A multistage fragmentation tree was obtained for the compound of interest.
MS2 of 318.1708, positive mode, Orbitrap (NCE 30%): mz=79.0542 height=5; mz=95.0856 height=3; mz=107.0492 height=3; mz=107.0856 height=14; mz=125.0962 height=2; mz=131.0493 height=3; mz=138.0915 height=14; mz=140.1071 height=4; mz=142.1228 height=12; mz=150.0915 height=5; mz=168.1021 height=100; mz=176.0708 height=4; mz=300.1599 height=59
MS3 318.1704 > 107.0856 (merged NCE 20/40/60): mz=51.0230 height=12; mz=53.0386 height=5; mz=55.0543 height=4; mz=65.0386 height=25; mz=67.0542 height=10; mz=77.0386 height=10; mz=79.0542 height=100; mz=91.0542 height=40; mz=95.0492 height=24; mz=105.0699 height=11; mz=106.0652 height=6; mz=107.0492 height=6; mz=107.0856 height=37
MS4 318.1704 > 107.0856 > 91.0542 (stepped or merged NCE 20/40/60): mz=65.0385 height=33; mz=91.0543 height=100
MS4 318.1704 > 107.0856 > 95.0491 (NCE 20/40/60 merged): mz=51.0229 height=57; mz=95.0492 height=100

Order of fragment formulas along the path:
C18H24NO4+ -(C10H13NO4)-> C8H11+ -(CH4)-> C7H7+
{"adduct": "[M+H]+", "formula": "C18H23NO4", "smiles": "O=C(O)C(CC(=O)N1CCC2(CCOCC2)C1)c1ccccc1"}
